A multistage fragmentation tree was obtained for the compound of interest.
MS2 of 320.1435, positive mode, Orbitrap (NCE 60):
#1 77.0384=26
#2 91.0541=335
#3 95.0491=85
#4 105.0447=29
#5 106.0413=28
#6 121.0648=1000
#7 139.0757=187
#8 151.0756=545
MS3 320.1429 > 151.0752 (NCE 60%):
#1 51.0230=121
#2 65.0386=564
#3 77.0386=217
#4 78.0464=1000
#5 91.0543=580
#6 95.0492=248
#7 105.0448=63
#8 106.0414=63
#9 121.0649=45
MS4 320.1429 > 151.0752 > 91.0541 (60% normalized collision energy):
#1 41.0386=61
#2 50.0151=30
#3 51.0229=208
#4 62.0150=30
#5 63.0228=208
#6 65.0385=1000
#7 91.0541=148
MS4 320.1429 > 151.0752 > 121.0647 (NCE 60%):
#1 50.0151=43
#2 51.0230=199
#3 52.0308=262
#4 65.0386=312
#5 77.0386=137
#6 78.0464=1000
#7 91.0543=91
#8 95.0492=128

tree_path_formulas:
C16H22N3O2S+ -(C7H11N3S)-> C9H11O2+ -(C2H4O2)-> C7H7+
C16H22N3O2S+ -(C7H11N3S)-> C9H11O2+ -(CH2O)-> C8H9O+
Question: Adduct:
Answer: [M+H]+
Question: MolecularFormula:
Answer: C16H21N3O2S
Question: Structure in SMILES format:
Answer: COc1ccc(CNCCCSc2ncccn2)c(OC)c1
